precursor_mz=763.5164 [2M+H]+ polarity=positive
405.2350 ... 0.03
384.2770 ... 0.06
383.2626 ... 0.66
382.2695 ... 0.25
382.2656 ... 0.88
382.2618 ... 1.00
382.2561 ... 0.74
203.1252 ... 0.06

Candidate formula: C22H31N5O. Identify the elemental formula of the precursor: C44H63N10O2+. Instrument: Bruker timsTOF Pro 2. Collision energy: 40 eV. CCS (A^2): 273.3.
